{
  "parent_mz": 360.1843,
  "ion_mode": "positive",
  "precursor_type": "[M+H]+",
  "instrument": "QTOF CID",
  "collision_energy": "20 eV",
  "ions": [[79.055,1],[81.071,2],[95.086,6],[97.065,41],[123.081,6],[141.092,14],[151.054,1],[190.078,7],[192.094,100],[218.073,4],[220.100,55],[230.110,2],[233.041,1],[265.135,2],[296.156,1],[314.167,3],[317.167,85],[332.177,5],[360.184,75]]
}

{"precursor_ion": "C18H23FN5O2+", "fragments": "220.100 C10H11FN5+, 141.092 C8H13O2+, 97.065 C6H9O+", "formula": "C18H22FN5O2", "rdbe": "10", "smiles": "O=C(CCC1CCCOC1)Nc1cc(-n2nnnc2C2CC2)ccc1F"}
